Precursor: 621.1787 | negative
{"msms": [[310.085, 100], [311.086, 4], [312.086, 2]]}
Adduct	[2M-H]-
Formula	C15H18ClNO4
Precursor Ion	C30H35Cl2N2O8-
Fragments	310.085 C15H17ClNO4-
Instrument	Bruker timsTOF Pro 2
Collision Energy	20/40/60 eV combined
Ccs	232.6
